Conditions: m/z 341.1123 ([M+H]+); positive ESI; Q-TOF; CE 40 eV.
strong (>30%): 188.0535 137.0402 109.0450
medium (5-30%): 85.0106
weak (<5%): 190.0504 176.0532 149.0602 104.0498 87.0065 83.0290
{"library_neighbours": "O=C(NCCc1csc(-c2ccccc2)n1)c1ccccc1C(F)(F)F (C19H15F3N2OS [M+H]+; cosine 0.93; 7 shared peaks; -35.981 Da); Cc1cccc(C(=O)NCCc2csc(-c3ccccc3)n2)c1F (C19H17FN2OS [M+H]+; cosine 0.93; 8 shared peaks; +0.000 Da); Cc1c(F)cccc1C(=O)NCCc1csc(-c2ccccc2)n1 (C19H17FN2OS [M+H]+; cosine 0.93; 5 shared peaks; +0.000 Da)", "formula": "C19H17FN2OS", "fragments": "137.0402 C8H6FO+, 109.0450 C7H6F+, 104.0498 C7H6N+", "smiles": "Cc1cc(F)cc(C(=O)NCCc2csc(-c3ccccc3)n2)c1"}
